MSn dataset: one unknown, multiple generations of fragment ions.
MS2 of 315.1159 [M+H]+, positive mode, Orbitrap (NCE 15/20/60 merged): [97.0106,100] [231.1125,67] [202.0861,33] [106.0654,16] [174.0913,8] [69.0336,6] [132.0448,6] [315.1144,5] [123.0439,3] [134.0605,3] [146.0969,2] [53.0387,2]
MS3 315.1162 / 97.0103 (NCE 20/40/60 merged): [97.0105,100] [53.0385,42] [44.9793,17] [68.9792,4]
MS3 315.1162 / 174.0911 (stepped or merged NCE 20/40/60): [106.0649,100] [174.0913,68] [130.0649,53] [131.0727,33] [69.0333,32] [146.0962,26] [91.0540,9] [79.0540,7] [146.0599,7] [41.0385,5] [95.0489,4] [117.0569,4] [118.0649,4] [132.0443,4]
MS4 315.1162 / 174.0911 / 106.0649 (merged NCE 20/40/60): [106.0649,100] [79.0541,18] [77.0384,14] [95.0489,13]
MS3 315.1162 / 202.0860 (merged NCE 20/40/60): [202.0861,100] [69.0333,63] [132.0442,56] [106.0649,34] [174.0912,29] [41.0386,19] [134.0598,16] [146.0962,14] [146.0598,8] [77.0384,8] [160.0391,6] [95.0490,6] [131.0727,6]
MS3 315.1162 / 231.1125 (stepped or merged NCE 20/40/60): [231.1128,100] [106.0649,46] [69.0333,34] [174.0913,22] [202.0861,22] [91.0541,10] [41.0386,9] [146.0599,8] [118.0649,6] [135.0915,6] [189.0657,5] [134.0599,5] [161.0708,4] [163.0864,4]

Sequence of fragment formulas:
C17H19N2O2S+, minus C12H14N2O2 gives C5H5S+
C17H19N2O2S+, minus C6H7NOS gives C11H12NO+, minus C4H4O gives C7H8N+
C17H19N2O2S+, minus C5H7NS gives C12H12NO2+
C17H19N2O2S+, minus C4H4S gives C13H15N2O2+
What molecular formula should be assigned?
C17H18N2O2S
Can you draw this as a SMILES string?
O=C(Cc1ccc(NC(=O)C2CC2)cc1)NCc1cccs1
